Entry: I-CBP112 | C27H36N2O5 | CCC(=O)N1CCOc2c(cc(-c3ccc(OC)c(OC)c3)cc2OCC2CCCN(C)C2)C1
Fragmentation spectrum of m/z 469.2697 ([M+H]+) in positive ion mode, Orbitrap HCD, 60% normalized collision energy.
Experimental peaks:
mz,intensity,formula
44.0494,59,C2H6N+
58.0650,999,C3H8N+
70.0650,61,C4H8N+
82.0649,35,C5H8N+
84.0806,105,C5H10N+
100.0755,255,C5H10NO+
110.0963,552,C7H12N+
112.1120,760,C7H14N+
